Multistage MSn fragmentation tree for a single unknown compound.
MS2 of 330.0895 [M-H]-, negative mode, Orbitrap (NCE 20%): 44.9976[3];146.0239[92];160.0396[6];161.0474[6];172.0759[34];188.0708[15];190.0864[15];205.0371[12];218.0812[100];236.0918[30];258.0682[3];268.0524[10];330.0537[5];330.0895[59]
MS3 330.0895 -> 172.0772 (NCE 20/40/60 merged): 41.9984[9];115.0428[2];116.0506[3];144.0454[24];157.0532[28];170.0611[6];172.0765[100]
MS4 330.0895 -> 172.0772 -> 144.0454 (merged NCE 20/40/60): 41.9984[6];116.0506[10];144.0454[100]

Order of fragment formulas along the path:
C18H17ClNO3- -(C7H7ClO2)-> C11H10NO- -(C2H4)-> C9H6NO-
1. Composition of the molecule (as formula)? C18H18ClNO3
2. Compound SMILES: CCC(CO)NC(=O)c1ccccc1C(=O)c1ccc(Cl)cc1
